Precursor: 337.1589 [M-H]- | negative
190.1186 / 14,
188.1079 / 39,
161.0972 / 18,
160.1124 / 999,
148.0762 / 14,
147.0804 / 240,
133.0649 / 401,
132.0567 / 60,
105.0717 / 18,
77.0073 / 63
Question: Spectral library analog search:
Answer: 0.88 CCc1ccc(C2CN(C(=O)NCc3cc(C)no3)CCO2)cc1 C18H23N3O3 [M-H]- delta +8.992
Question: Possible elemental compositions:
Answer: C17H26N2O3S (-0.7 ppm), C7H22ClF3N10 (-2.3 ppm), C9H22F4N6O3 (-8.2 ppm), C16H29Cl2FN2 (-8.9 ppm); 45 CHNOPSFCl formulas within 10 ppm
Question: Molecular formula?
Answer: C17H26N2O3S
Question: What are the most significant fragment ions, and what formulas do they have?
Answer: 188.1079 C12H14NO-; 160.1124 C11H14N-; 147.0804 C10H11O-; 133.0649 C9H9O-; 132.0567 C9H8O-; 77.0073 C2H5OS-
Question: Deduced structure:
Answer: CCc1ccc(C2CN(C(=O)NC(C)CS(C)=O)CCO2)cc1
Question: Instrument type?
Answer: Bruker timsTOF Pro 2
Question: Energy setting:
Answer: 40 eV
Question: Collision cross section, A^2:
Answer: 189.9
